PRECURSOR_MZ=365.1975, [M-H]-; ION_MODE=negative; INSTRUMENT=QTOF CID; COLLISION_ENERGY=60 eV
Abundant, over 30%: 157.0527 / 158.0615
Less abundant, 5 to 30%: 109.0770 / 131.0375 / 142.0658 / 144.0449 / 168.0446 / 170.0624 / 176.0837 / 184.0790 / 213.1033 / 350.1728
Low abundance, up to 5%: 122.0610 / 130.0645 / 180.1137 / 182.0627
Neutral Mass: 366.2056
Precursor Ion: C21H25N4O2-
Fragments: 350.1728 C20H22N4O2-, 213.1033 C13H13N2O-, 158.0615 C10H8NO-, 144.0449 C9H6NO-, 109.0770 C6H9N2-
Formula: C21H26N4O2
Rdbe: 11
Groups: amide, methoxy, benzene ring, indole, piperidine, pyrazole
Smiles: C1CN(C(=O)c2cn(C)nc2CC)CCC1c1c[nH]c2ccc(OC)cc12
